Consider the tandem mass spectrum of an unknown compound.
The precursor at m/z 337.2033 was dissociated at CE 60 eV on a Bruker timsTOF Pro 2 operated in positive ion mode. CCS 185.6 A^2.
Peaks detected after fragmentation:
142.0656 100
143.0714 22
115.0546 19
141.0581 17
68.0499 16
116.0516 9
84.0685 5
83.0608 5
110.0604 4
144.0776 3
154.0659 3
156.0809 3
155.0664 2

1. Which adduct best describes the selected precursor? [M+H]+
2. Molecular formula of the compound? C20H24N4O
3. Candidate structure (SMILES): C1CN(Cc2c(C)noc2C)CCN1Cc1cccc2cccnc12
